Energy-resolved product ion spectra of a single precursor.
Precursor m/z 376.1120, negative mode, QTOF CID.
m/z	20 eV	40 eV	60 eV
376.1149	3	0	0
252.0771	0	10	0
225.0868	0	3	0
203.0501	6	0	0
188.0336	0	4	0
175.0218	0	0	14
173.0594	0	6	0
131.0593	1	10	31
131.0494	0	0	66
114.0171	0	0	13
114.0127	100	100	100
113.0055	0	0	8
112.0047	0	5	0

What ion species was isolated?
[M-H]-
Assign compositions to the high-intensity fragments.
175.0218 C10H7OS-, 131.0494 C9H7O-, 114.0127 C3H4N3S-
What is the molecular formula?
C21H19N3O2S
Write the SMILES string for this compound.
Cc1ccc2c(CSc3nnc(C)n3Cc3ccccc3)cc(=O)oc2c1
